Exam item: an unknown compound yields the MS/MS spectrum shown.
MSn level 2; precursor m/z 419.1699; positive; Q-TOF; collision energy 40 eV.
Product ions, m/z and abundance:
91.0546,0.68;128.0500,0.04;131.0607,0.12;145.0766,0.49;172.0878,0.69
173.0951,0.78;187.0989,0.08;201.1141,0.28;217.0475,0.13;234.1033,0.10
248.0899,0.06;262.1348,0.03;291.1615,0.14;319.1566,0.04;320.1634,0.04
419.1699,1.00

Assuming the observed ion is [M+H]+, M is 419.1699 - 1.0073 = 418.1626 Da.
Of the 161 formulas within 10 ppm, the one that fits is C21H21F3N4O2 (+2.3 ppm, RDBE 12).
Assign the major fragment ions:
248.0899 C11H13F3NO2+, loss of C10H9N3
217.0475 C10H8F3O2+, loss of C11H14N4
128.0500 C9H6N+, loss of C12H16F3N3O2
91.0546 C7H7+, loss of C14H15F3N4O2; benzyl/tropylium
Substructure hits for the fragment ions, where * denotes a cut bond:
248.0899 *N(C)C(=O)c1ccc(COCC(F)(F)F)cc1
217.0475 *C(=O)c1ccc(COCC(F)(F)F)cc1
91.0546 *Cc1ccc(*)cc1
Match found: C21H21F3N4O2 / c1ncn(-c2ccc(C(C)N(C)C(=O)c3ccc(COCC(F)(F)F)cc3)cc2)n1
